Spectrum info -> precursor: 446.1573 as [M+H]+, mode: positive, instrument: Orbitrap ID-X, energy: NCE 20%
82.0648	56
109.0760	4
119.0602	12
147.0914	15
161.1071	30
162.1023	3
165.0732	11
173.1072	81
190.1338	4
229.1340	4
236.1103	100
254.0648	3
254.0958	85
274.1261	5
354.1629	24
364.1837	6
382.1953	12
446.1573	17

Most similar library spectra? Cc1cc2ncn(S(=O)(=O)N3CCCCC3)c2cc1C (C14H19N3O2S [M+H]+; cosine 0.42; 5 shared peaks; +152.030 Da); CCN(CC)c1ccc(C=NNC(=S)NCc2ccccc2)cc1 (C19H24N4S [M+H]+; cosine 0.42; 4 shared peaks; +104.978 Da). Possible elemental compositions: C22H19N7O4 (+0.4 ppm), C22H27N3O3S2 (+1.4 ppm), C25H23F4NS (+2.9 ppm), C15H24FN9O2S2 (+4.9 ppm); 108 CHNOPSFCl formulas within 5 ppm. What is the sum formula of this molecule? C22H27N3O3S2. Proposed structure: CC(C)Sc1ccc(CC(=O)NCCN2c3ccccc3N(C3CC3)S2(=O)=O)cc1.
